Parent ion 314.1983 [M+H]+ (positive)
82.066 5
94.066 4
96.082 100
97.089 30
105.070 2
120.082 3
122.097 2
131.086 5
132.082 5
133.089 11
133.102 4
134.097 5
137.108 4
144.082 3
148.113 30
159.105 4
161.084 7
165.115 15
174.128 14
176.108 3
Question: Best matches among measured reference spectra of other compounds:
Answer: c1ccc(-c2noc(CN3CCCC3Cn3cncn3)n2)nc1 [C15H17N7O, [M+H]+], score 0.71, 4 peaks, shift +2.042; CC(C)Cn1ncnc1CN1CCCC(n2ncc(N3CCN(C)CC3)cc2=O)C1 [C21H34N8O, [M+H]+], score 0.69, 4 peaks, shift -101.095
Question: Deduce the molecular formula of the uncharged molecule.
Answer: C17H23N5O
Question: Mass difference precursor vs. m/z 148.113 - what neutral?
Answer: C7H10N4O
Question: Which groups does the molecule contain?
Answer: amide; tertiary amine; benzene ring; pyrrolidine
Question: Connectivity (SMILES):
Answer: C(C)(C(=O)Nc1ccc(C)cc1C)N1CCC(n2ccnn2)C1
Question: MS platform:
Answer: Bruker timsTOF Pro 2
Question: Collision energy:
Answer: 40 eV
Question: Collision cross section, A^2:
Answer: 178.8
